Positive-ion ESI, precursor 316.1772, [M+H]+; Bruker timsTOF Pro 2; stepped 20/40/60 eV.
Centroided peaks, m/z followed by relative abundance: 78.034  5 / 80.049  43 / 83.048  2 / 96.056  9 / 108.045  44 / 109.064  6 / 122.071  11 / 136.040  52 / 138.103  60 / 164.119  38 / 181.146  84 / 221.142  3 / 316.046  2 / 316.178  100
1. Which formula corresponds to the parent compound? C16H21N5O2
2. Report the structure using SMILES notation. CC(NC(=O)Cn1ccccc1=O)c1nnc2n1CCCCC2
